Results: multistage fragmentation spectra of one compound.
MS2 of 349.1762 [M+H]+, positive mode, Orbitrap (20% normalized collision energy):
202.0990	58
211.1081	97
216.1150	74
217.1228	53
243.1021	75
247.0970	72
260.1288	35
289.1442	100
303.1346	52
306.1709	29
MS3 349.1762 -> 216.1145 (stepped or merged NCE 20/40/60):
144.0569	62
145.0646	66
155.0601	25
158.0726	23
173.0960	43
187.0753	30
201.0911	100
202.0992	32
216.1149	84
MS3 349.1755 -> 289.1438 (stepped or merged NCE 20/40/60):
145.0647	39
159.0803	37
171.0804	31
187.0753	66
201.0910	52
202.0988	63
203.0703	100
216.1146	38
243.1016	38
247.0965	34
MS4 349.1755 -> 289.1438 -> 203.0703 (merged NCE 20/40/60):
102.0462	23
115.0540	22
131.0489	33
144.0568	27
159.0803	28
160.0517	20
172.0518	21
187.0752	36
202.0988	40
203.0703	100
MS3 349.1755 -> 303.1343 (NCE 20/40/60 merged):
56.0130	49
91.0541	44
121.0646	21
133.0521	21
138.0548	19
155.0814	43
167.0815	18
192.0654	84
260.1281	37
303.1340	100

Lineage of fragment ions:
C18H25N2O5+ -(C4H9N2O3)-> C14H16O2+
C18H25N2O5+ -(CH4N2O)-> C17H21O4+
C18H25N2O5+ -(C2H6O)-> C16H19N2O4+
Q: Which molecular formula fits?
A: C18H24N2O5
Q: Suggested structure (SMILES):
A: CCCC1=C(C(=O)OCC)C(c2cccc(OC)c2OC)NC(=O)N1
